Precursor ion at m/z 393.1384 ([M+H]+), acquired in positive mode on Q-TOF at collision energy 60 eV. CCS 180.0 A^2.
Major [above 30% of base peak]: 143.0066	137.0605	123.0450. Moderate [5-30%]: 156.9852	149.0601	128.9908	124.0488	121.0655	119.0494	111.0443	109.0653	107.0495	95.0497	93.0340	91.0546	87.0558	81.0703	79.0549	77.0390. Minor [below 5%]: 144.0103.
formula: C20H22ClFN2O3
groups: phenol; urea; benzene ring; aryl fluoride; aryl chloride
smiles: CC(C)(CNC(=O)N1CCOc2cc(O)ccc2C1)c1ccc(F)cc1Cl
